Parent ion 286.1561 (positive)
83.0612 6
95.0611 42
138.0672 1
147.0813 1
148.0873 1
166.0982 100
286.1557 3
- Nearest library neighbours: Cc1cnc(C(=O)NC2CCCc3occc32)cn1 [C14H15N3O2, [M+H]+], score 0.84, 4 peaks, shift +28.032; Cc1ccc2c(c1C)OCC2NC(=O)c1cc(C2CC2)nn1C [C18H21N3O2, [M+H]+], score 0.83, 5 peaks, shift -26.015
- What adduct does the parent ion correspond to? [M+H]+
- From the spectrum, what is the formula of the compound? C16H19N3O2
- Structure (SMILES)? Cc1ccc2c(c1)CCC(C(=O)NCc1cncn1C)O2
- Instrument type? Bruker timsTOF Pro 2
- Which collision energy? 40 eV
